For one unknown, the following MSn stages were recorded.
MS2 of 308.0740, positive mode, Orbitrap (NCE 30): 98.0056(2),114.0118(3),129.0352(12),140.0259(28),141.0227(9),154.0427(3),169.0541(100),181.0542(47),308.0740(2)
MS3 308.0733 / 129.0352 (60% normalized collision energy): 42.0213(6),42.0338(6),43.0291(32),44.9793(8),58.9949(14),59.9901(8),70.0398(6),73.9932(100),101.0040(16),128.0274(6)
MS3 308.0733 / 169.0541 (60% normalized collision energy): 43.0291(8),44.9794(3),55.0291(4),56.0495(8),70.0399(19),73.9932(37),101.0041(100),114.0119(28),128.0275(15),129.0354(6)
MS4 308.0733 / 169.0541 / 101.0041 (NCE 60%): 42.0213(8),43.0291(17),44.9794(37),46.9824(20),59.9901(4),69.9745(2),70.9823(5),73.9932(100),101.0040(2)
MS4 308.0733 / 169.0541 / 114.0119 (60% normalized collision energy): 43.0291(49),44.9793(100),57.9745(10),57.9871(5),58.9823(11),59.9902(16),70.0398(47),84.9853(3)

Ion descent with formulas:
C13H15ClN5S+, minus C9H8ClN2 gives C4H7N3S+
C13H15ClN5S+, minus C7H6ClN gives C6H9N4S+, minus C3H5N gives C3H4N3S+
1. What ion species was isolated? [M+H]+
2. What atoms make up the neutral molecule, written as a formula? C13H14ClN5S
3. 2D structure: CCn1c(CNc2ccc(Cl)cc2)nnc1SCC#N
